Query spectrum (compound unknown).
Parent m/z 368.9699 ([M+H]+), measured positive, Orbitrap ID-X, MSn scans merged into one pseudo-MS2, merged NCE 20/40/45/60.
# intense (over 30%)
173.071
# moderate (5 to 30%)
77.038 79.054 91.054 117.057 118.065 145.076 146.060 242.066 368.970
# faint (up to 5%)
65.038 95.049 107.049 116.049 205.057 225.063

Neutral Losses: I (an iodine radical) to 242.066
Formula: C11H8F3IN2O
Smiles: Cc1cc(I)ccc1-n1[nH]c(C(F)(F)F)cc1=O
Name: 1-(4-iodo-2-methylphenyl)-3-(trifluoromethyl)-1H-pyrazol-5-ol
